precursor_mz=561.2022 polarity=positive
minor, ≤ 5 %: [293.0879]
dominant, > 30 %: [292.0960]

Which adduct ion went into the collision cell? [2M+Na]+
Formula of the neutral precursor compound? C13H16FNO4
Fragment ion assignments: 292.0960 C13H16FNNaO4+
Instrument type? Bruker timsTOF Pro 2
Which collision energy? 20 eV
CCS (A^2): 228.2
